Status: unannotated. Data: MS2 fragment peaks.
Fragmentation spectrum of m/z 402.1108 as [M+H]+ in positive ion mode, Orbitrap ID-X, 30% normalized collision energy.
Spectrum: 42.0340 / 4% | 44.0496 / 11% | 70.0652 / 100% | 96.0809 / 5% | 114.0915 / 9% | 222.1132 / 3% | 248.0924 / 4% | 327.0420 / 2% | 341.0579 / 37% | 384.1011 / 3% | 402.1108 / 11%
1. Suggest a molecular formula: C21H20ClNO5
2. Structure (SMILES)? c12c(O)cc(O)c(C3CCN(C)CC3O)c1oc(-c1ccccc1Cl)cc2=O
3. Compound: Flavopiridol
